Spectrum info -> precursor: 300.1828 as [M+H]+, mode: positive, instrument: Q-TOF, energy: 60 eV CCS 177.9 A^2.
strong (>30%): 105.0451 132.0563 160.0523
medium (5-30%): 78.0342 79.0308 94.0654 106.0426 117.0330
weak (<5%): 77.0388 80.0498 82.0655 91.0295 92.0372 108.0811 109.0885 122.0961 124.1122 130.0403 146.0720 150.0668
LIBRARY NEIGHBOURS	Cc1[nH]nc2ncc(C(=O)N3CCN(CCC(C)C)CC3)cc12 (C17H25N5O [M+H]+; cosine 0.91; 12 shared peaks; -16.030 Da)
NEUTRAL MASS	299.1746
CANDIDATE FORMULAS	C16H21N5O (+3.1 ppm), C16H29NS2 (+4.6 ppm), C12H27ClFN3O2 (-6.9 ppm); 15 CHNOPSFCl formulas within 10 ppm
FORMULA	C16H21N5O
SMILES	Cc1[nH]nc2ncc(C(=O)NC3CN(C4CC4)CC3C)cc12
NAME	N-(1-cyclopropyl-4-methylpyrrolidin-3-yl)-3-methyl-2H-pyrazolo[3,4-b]pyridine-5-carboxamide
